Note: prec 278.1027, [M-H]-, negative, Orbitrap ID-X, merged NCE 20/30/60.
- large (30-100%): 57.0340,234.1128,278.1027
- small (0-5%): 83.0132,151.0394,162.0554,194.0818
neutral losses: CO2 (carbon dioxide) to 234.1128
formula: C14H17NO5
smiles: c1(OC)ccccc1C(=O)N1CCOCC1CC(=O)O
